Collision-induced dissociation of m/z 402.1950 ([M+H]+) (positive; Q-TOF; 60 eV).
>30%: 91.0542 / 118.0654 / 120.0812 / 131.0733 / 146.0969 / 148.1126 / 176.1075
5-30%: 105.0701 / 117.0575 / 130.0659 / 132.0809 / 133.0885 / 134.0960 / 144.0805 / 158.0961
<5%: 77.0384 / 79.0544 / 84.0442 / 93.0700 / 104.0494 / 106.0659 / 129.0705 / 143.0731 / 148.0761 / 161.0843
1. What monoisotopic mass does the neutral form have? 401.1870
2. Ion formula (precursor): C22H29ClN3O2+
3. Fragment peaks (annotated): 176.1075 C11H14NO+; 148.1126 C10H14N+; 146.0969 C10H12N+; 131.0733 C9H9N+; 120.0812 C8H10N+; 118.0654 C8H8N+; 117.0575 C8H7N+; 91.0542 C7H7+
4. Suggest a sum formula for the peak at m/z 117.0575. C8H7N+
5. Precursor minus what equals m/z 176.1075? C11H15ClN2O
6. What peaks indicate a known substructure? 91.0542 = benzyl/tropylium
7. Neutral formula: C22H28ClN3O2
8. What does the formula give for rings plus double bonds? 10
9. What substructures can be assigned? amide, tertiary amine, aniline nitrogen, benzene ring, morpholine, aryl chloride
10. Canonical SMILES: CN(CCC(=O)NCc1ccccc1Cl)Cc1ccccc1N1CCOCC1
11. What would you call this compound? N-[(2-chlorophenyl)methyl]-3-[methyl({[2-(morpholin-4-yl)phenyl]methyl})amino]propanamide
